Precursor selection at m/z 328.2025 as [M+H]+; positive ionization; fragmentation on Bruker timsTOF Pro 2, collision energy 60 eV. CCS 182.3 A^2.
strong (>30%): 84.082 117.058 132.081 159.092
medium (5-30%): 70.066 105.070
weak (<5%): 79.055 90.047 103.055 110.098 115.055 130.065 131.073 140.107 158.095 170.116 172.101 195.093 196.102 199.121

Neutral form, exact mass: 327.1947. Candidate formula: C19H25N3O2. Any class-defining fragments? 70.066 = pyrrolinium (proline/pyrrolidine immonium). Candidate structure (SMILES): C1CC(c2nc(-c3ccccc3)c(C)[nH]2)N(CC2(CO)COC2)C1. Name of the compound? (3-{[2-(5-methyl-4-phenyl-1H-imidazol-2-yl)pyrrolidin-1-yl]methyl}oxetan-3-yl)methanol.
